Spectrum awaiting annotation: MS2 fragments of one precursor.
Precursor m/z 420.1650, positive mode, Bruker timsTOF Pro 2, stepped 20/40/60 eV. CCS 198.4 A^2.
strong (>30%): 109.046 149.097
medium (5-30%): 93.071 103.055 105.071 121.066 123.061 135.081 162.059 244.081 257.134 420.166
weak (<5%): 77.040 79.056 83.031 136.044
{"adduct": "[M+H]+", "neutral_mass": "419.1567", "precursor_ion": "C22H27FNO4S+", "fragments": "244.081 C11H15FNO2S+, 162.059 C6H12NO2S+, 109.046 C7H6F+", "diagnostic_ions": "109.046 = fluorobenzyl", "formula": "C22H26FNO4S", "rdbe": "10", "groups": "amide, benzene ring, aryl fluoride", "smiles": "CCc1ccc(OC(C)C(=O)N(Cc2ccccc2F)C2CCS(=O)(=O)C2)cc1"}
